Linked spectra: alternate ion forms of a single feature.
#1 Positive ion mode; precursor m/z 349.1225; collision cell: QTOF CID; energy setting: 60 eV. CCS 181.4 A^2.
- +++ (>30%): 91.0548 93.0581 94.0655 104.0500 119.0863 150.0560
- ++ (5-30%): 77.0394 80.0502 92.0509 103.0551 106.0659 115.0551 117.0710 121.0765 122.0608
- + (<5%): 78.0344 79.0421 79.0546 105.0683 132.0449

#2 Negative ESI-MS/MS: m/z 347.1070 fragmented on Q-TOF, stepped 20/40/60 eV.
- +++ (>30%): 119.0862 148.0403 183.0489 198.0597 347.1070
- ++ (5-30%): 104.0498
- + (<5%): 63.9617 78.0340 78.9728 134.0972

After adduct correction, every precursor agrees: 348.1152 from 349.1225 as [M+H]+, 348.1143 from 347.1070 as [M-H]-.
- Anyone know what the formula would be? C17H20N2O4S
- Which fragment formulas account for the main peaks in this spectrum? from the [M-H]- precursor, 198.0597 C9H12NO2S-, 183.0489 C9H11O2S-, 148.0403 C8H6NO2-, 119.0862 C9H11-, 104.0498 C7H6N-
- Elucidated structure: Cc1cc(C)c(S(=O)(=O)NC(Cc2ccncc2)C(=O)O)c(C)c1
